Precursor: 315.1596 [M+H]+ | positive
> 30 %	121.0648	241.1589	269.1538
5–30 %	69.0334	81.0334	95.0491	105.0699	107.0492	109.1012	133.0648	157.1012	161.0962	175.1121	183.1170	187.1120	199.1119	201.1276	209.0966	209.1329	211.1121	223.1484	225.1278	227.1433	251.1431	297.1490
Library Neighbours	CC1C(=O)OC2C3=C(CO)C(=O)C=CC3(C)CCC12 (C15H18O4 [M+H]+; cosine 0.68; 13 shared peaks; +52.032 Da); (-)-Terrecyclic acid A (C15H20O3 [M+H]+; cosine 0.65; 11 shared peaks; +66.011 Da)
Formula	C19H22O4
Fragments	269.1538 C18H21O2+, 251.1431 C18H19O+, 241.1589 C17H21O+, 161.0962 C11H13O+, 121.0648 C8H9O+
Groups	ketone, furan
Smiles	CC1=CC(=O)CC2C1CCC(C)C21COC(c2ccoc2)C1=O
Name	cis-Dehydrocrotonin
Instrument	Orbitrap ID-X
Collision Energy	30% (normalized)
